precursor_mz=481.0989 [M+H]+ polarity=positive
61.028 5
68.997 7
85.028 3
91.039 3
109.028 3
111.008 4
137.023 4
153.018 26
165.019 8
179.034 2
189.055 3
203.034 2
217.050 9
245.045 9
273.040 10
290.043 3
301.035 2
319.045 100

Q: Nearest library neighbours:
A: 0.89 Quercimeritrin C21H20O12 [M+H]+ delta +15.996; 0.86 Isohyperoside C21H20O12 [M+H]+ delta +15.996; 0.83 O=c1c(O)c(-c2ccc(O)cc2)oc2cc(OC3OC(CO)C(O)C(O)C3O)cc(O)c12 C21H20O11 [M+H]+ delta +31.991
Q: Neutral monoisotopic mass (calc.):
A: 480.0904
Q: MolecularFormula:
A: C21H20O13
Q: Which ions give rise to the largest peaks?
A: 319.045 C15H11O8+, 273.040 C14H9O6+, 165.019 C8H5O4+, 153.018 C7H5O4+, 111.008 C5H3O3+, 68.997 C3HO2+, 61.028 C2H5O2+
Q: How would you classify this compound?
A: Phenylpropanoids and polyketides > Flavonoids > Flavonoid glycosides
Q: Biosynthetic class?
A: Shikimates and Phenylpropanoids / Flavonoids
Q: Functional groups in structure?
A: phenol, alcohol, glycoside, benzene ring
Q: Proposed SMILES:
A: O=c1c(OC2OC(CO)C(O)C(O)C2O)c(-c2cc(O)c(O)c(O)c2)oc2cc(O)cc(O)c12
Q: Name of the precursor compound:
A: myricetin-3-O-hexoside
Q: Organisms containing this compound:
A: Betula pubescens, Betula pendula, Vitis vinifera, Trifolium repens and others
Q: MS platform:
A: Orbitrap ID-X, MSn scans merged into one pseudo-MS2
Q: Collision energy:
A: NCE 15/20/40/60 merged
